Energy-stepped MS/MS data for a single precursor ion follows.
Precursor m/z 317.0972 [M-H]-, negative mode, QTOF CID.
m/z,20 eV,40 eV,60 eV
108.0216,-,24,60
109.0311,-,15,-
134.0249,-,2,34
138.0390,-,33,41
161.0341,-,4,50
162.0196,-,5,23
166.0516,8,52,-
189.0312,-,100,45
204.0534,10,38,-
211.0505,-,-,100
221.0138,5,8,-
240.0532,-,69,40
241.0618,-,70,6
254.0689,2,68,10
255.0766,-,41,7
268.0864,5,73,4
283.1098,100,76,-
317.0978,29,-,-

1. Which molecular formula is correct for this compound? C16H18N2O3S
2. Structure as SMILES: CN(Cc1nc2c(s1)CCCC2)C(=O)c1cc(O)cc(O)c1
